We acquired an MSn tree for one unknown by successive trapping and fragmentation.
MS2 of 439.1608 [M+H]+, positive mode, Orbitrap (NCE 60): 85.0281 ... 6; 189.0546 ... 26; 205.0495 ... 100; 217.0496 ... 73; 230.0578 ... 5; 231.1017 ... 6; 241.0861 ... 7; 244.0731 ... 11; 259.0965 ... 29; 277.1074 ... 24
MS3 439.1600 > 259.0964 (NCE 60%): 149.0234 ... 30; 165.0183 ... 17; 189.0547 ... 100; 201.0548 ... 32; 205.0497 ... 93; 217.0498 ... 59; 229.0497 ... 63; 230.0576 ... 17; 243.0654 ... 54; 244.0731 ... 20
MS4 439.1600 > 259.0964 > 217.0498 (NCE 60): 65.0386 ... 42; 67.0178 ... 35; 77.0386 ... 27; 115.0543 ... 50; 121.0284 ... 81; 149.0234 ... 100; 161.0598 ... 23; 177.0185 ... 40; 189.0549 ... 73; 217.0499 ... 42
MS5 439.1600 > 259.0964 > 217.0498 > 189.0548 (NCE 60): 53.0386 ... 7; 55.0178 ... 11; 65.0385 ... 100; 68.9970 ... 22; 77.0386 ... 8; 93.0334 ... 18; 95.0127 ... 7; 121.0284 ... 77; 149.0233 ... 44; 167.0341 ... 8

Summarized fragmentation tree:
C21H27O10+ -(C6H12O6)-> C15H15O4+ -(C3H6)-> C12H9O4+ -(CO)-> C11H9O3+
1. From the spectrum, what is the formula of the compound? C21H26O10
2. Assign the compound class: 1-benzopyrans
3. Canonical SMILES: Cc1cc(=O)c2c(O)c3c(cc2o1)OC(C(C)(C)OC1OC(CO)C(O)C(O)C1O)C3
4. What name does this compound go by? Monnieriside g
5. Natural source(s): Cnidium monnieri
